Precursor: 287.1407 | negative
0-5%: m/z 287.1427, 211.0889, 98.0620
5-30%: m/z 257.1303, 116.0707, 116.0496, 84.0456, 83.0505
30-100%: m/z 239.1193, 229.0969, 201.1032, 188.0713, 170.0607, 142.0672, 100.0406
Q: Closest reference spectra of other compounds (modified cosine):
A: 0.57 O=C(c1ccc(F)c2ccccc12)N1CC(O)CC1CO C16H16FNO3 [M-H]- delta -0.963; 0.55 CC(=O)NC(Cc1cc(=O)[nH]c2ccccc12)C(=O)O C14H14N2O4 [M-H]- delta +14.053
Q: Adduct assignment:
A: [M-H]-
Q: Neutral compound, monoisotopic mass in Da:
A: 288.1474
Q: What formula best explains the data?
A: C16H20N2O3
Q: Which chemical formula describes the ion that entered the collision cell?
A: C16H19N2O3-
Q: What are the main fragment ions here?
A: 257.1303 C15H17N2O2-, 239.1193 C15H15N2O-, 229.0969 C13H13N2O2-, 201.1032 C12H13N2O-, 170.0607 C11H8NO-, 142.0672 C10H8N-, 100.0406 C4H6NO2-, 83.0505 C5H7O-
Q: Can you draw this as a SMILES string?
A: C1C(O)CN(C(=O)CCc2ccc3[nH]ccc3c2)C1CO
Q: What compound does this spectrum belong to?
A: 1-[(2S,4S)-4-hydroxy-2-(hydroxymethyl)pyrrolidin-1-yl]-3-(1H-indol-5-yl)propan-1-one
Q: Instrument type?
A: Bruker timsTOF Pro 2
Q: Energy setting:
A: 40 eV
Q: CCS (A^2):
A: 161.8
